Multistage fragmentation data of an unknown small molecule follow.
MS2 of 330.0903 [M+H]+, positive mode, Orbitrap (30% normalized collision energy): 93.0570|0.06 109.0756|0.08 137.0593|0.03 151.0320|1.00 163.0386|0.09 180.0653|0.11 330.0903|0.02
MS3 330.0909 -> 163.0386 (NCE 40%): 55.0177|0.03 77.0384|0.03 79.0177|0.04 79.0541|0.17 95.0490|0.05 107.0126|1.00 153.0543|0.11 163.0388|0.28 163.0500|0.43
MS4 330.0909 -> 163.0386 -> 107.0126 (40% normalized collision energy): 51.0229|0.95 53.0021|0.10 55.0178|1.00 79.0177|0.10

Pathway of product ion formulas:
C16H16N3O3S+ -(C7H9N3S)-> C9H7O3+ -(C3H4O)-> C6H3O2+
{"formula": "C16H15N3O3S", "smiles": "O1CCOc2ccc(C(=O)NC(=S)NCc3cccnc3)cc21"}
